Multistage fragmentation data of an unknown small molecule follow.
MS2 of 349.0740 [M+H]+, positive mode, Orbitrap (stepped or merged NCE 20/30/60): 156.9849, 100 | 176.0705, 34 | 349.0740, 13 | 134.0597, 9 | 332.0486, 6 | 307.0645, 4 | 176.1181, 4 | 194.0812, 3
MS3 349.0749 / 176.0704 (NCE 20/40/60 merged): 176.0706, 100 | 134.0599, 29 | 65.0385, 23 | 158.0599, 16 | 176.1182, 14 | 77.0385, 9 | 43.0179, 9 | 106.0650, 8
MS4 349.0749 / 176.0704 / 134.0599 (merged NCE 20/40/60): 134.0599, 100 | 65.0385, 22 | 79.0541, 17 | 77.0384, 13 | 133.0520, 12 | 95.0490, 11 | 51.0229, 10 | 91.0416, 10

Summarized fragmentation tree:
C17H15ClFN2O3+, minus C7H5ClFNO gives C10H10NO2+, minus C2H2O gives C8H8NO+
{"formula": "C17H14ClFN2O3", "smiles": "Cc1noc(C)c1-c1ccc(CNC(=O)c2c(F)cccc2Cl)o1"}
